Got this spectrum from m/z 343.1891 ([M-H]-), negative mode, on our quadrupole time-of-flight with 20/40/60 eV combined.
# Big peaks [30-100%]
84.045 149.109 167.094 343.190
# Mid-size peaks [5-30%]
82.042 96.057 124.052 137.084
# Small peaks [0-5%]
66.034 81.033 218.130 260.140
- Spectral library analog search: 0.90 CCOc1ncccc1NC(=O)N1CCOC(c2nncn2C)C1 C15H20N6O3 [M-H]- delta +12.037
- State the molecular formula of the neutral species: C17H24N6O2
- Main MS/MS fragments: 167.094 C7H11N4O-; 149.109 C9H13N2-; 137.084 C6H9N4-; 124.052 C5H6N3O-; 96.057 C4H6N3-; 84.045 C4H6NO-; 82.042 C3H4N3-
- Count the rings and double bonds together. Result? 9
- What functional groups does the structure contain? urea; pyridine; morpholine
- Structure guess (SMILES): Cn1cnnc1C1CN(C(=O)Nc2ccc(C(C)(C)C)nc2)CCO1
- Proposed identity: N-(6-tert-butylpyridin-3-yl)-2-(4-methyl-4H-1,2,4-triazol-3-yl)morpholine-4-carboxamide
